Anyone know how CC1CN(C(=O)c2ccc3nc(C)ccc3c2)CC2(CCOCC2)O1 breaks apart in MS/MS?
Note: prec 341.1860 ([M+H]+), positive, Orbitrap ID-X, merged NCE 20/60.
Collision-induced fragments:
m/z, Intensity
143.073, 17
144.081, 56
160.076, 7
170.060, 46
172.076, 45
175.063, 4
199.087, 8
341.186, 100
